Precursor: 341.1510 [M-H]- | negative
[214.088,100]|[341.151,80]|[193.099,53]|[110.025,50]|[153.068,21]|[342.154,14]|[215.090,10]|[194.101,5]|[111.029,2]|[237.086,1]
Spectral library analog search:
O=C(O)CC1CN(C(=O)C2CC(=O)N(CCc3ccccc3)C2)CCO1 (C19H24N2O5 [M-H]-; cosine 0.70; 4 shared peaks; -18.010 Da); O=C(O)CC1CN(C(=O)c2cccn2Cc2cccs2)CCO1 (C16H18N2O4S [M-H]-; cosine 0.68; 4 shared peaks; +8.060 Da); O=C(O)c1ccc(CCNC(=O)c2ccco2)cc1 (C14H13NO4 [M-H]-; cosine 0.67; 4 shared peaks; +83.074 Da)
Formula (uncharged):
C19H22N2O4
Formula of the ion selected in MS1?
C19H21N2O4-
Determine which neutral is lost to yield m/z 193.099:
C9H8O2
What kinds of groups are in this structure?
carboxylic acid, amide, benzene ring, morpholine
Deduced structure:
O=C(O)CC1CN(C(=O)c2cccn2CCc2ccccc2)CCO1
MS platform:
Bruker timsTOF Pro 2
Energy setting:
20 eV
Collision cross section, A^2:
183.1
